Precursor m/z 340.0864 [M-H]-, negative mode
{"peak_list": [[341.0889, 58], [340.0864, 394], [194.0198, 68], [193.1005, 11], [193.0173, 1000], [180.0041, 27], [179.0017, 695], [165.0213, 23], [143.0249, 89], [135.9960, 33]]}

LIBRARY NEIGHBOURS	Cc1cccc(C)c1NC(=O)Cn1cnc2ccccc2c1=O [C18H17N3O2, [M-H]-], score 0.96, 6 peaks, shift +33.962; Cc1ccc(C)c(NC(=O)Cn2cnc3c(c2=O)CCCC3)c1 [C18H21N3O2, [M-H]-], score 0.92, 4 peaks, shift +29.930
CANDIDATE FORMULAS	C18H16ClN3O2 (+1.7 ppm), C10H17ClF5N3O2 (+2.1 ppm), C14H12ClN9 (+9.5 ppm), C15H17ClF5N (-9.7 ppm); 77 CHNOPSFCl formulas within 10 ppm
FORMULA	C18H16ClN3O2
FRAGMENTS	193.0173 C9H6ClN2O-, 179.0017 C8H4ClN2O-, 143.0249 C8H3N2O-
SMILES	Cc1ccc(C)c(NC(=O)Cn2cnc3cc(Cl)ccc3c2=O)c1
INSTRUMENT	Bruker timsTOF Pro 2
COLLISION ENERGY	stepped 20/40/60 eV
CCS	184.4
